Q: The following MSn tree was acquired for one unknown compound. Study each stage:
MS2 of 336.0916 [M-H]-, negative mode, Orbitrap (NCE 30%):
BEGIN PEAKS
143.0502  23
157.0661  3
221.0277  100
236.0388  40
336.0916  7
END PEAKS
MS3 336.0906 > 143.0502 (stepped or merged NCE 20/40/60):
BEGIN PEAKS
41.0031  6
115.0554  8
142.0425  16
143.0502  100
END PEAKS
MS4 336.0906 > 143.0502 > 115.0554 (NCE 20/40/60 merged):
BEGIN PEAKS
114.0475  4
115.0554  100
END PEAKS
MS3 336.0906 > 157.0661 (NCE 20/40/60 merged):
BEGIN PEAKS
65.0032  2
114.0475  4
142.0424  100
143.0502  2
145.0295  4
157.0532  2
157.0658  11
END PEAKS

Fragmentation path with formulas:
C16H18NO5S- -(C6H11NO4S)-> C10H7O- -(CO)-> C9H7-
C16H18NO5S- -(C5H9NO4S)-> C11H9O-
{"formula": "C16H19NO5S", "smiles": "COc1ccc(S(=O)(=O)NC(C(=O)O)C(C)C)c2ccccc12"}
